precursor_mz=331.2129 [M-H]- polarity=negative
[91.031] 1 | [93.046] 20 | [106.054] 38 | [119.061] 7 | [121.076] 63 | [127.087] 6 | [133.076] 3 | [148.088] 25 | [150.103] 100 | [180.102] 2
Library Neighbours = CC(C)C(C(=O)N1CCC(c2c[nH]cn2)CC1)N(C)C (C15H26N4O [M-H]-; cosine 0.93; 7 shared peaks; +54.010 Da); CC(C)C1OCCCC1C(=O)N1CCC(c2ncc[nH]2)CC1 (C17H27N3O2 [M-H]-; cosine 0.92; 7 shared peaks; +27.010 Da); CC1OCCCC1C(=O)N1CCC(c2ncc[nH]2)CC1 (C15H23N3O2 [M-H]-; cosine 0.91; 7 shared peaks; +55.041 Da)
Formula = C18H28N4O2
Smiles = CCCC(=O)N1CCCCC1C(=O)N1CCC(c2c[nH]cn2)CC1
Instrument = Bruker timsTOF Pro 2
Collision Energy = 60 eV
Ccs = 188.7
